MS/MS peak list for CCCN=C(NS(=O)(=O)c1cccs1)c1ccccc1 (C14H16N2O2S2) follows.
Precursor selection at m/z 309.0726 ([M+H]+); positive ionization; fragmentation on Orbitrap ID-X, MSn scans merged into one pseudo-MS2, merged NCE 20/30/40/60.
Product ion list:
44.9793 <4> / 55.0177 <21> / 56.9793 <2> / 70.9948 <5> / 82.9948 <22> / 98.9896 <46> / 104.0492 <9> / 111.0009 <6>
146.9565 <100> / 163.9831 <2> / 206.0301 <2> / 249.9989 <2> / 309.0726 <29>
